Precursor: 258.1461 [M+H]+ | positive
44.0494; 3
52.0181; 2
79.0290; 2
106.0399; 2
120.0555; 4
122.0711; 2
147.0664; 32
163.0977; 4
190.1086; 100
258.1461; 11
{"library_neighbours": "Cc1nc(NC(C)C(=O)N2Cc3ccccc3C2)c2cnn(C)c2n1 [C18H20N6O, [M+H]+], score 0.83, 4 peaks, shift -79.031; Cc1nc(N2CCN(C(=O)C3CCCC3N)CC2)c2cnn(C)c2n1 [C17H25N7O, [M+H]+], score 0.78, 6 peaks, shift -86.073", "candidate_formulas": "C12H15N7 (-0.3 ppm), C14H18F3N (-1.2 ppm), C9H16FN7O (-4.7 ppm), C11H19N3O4 (+4.9 ppm); 5 CHNOPSFCl formulas within 5 ppm", "formula": "C12H15N7", "rdbe": "9", "smiles": "Cc1nc(NCCn2cccn2)c2cnn(C)c2n1", "instrument": "Orbitrap ID-X, MSn scans merged into one pseudo-MS2", "collision_energy": "merged NCE 20/30/40/60"}
